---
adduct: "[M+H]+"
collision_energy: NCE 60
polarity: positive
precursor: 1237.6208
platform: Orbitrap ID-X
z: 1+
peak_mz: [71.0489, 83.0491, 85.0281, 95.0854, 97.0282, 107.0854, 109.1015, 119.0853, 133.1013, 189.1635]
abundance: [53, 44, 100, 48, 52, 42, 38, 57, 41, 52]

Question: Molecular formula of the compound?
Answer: C59H96O27
Question: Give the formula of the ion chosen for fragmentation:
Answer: C59H97O27+
Question: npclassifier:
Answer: Terpenoids; Triterpenoids; Oleanane triterpenoids
Question: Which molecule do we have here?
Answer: leiyemudanoside B
Question: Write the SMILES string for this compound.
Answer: CC1OC(OC2C(CO)OC(OCC3OC(OC(=O)C45CCC(C)(C)CC4C4=CCC6C7(C)CCC(OC8OCC(O)C(OC9OC(CO)C(O)C(O)C9O)C8O)C(C)(CO)C7CCC6(C)C4(C)CC5)C(O)C(O)C3O)C(O)C2O)C(O)C(O)C1O
Question: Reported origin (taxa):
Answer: Akebia trifoliata, Akebia quinata
